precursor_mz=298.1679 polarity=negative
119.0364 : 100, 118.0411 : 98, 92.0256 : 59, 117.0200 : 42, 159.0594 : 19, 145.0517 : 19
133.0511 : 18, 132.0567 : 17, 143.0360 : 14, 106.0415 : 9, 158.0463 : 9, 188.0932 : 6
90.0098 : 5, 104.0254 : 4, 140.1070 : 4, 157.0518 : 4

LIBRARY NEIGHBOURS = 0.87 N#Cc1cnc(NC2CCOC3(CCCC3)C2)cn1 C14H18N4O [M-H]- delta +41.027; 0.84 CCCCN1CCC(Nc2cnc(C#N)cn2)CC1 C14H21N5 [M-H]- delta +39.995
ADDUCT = [M-H]-
FORMULA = C16H21N5O
FRAGMENTS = 145.0517 C7H5N4-, 119.0364 C5H3N4-, 118.0411 C6H4N3-, 117.0200 C5HN4-, 92.0256 C4H2N3-
NAME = 5-[(1-cyclohexanecarbonylpyrrolidin-3-yl)amino]pyrazine-2-carbonitrile
SMILES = N#Cc1cnc(NC2CCN(C(=O)C3CCCCC3)C2)cn1
INSTRUMENT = Bruker timsTOF Pro 2
COLLISION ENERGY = 60 eV
CCS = 180.2
